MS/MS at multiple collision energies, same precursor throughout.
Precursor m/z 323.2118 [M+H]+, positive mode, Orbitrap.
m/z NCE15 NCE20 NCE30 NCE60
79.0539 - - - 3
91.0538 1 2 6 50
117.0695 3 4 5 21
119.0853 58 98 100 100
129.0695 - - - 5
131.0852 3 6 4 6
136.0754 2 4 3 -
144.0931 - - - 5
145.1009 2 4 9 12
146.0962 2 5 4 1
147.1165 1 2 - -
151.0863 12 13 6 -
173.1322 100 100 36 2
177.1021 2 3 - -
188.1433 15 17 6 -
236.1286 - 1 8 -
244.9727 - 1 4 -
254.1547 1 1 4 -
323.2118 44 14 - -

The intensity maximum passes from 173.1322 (C13H17+) at low energy to 119.0853 (C9H11+) at high energy.
Give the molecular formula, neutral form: C21H26N2O
Structure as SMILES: CCc1ccc(CC(C)(C)C=NNC(=O)Cc2ccccc2)cc1
